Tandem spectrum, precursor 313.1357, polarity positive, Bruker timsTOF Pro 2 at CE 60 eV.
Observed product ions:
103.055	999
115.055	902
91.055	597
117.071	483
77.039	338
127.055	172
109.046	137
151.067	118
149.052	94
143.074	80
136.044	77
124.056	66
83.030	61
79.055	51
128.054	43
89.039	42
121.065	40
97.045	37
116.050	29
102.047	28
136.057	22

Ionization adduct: [M+H]+
Give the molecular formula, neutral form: C18H17FN2O2
Structure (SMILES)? Cc1ccc(-c2noc(CC(O)Cc3ccccc3)n2)c(F)c1
Compound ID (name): 1-[3-(2-fluoro-4-methylphenyl)-1,2,4-oxadiazol-5-yl]-3-phenylpropan-2-ol
